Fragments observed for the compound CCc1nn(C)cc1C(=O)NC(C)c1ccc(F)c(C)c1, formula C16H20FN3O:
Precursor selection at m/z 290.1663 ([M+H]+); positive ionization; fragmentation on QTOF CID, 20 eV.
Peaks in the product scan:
big peaks (30-100%) at m/z 137.0765 [C9H10F+]	154.0979 [C7H12N3O+]	290.1670 [C16H21FN3O+].
mid-size peaks (5-30%) at m/z 111.0922 [C6H11N2+].
CCS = 179.6
